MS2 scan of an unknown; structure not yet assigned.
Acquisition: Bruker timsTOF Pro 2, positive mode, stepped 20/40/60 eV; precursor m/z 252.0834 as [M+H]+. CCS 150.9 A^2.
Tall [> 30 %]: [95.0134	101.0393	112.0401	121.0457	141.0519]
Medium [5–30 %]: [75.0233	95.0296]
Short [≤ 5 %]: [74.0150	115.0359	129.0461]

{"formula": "C13H11F2NO2", "smiles": "CC(NC(=O)c1ccco1)c1ccc(F)cc1F"}
